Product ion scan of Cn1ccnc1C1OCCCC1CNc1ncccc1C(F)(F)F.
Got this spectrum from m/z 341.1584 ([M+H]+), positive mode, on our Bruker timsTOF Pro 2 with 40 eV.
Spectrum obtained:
121.0766 4
122.0846 4
128.0314 13
149.1084 12
155.0424 11
167.1185 100 C9H15N2O+
175.0487 27 C7H6F3N2+
179.1188 12 C10H15N2O+
